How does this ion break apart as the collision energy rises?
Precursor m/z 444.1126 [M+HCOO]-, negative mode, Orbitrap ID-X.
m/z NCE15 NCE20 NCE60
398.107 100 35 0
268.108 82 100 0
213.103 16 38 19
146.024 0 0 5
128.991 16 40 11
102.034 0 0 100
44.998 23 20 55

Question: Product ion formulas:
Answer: 398.107 C21H18ClFN3O2-, 268.108 C15H14N3O2-, 213.103 C13H13N2O-, 128.991 C6H3ClF-
Question: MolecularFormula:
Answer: C21H19ClFN3O2
Question: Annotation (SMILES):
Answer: O=C(NCc1nn(C2CCCC2)c(=O)c2ccccc12)c1c(F)cccc1Cl
